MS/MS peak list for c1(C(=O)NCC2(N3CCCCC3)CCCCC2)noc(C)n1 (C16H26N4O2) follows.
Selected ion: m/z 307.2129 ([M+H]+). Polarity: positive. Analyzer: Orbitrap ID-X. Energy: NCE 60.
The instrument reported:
30-100%:
86.0960, 95.0851
5-30%:
43.0177, 67.0539, 69.0696, 93.0695
0-5%:
44.0129, 55.0540, 91.0538, 98.0345, 110.0961
